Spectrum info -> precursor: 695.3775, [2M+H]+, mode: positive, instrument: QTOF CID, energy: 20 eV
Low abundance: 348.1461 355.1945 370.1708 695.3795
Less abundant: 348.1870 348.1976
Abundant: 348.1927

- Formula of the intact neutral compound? C18H25N3O4
